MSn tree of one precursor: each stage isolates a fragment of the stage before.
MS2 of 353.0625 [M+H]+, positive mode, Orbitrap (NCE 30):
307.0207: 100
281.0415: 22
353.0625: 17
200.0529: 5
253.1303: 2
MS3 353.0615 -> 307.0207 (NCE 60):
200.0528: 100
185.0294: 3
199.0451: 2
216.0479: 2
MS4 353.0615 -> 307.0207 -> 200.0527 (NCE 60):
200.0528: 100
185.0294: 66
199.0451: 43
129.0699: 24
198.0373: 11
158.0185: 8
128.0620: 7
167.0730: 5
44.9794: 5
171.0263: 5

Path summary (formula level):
C15H17N2O4S2+ -(C2H6O)-> C13H11N2O3S2+ -(CHNO3S)-> C12H10NS+
FORMULA: C15H16N2O4S2
SMILES: CCOC(=O)NS(=O)(=O)c1cnccc1Sc1cccc(C)c1
